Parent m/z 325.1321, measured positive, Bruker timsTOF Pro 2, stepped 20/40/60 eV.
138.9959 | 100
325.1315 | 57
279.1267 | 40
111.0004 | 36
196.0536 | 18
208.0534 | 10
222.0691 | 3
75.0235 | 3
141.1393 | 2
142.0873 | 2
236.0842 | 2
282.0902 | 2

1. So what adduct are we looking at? [M+H]+
2. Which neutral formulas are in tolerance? C16H21ClN2O3 (+2.3 ppm), C15H26Cl2O3 (-3.3 ppm), C12H19F3N4OS (+5.1 ppm), C11H21FN4O4S (-6.0 ppm); 49 CHNOPSFCl formulas within 10 ppm
3. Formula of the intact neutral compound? C16H21ClN2O3
4. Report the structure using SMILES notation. CCC(C(=O)O)N1CCCN(C(=O)c2ccccc2Cl)CC1
